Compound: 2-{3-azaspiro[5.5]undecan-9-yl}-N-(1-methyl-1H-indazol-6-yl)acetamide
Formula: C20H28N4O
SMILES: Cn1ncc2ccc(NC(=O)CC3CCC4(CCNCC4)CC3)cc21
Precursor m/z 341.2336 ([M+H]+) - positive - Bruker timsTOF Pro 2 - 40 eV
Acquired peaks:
81.070:7 93.070:7 95.086:8 107.086:8 123.117:16 135.117:7 146.072:10 148.088:100 174.067:6 190.098:11 312.207:12 341.234:81
CCS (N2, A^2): 203.2
